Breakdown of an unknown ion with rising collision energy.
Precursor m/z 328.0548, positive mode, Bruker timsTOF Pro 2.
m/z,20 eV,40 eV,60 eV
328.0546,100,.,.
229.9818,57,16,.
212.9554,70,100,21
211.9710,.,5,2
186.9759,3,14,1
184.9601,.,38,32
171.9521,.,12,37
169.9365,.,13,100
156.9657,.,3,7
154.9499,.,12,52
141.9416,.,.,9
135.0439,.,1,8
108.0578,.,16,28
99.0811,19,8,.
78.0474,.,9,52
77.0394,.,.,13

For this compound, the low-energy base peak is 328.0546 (C14H19BrNO3+) and the high-energy base peak is 169.9365 (C6H3BrO+).
What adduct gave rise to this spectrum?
[M+H]+
Which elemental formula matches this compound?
C14H18BrNO3
Identify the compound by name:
2-bromo-5-methoxy-N-(3-methyloxan-3-yl)benzamide
Best-matching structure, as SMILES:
COc1ccc(Br)c(C(=O)NC2(C)CCCOC2)c1
